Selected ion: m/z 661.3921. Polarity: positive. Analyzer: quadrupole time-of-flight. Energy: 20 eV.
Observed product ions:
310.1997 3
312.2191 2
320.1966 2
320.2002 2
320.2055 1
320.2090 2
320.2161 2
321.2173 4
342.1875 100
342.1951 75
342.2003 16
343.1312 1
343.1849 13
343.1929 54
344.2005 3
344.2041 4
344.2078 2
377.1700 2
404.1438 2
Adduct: [2M+Na]+
Formula: C16H25N5O2
Rdbe: 7
Groups: amide, alcohol, tertiary amine, piperidine
Smiles: NC(=O)CC1(O)CCCN(Cc2nnc(C3CC3)n2C2CC2)C1
Name: 2-{1-[(4,5-dicyclopropyl-4H-1,2,4-triazol-3-yl)methyl]-3-hydroxypiperidin-3-yl}acetamide
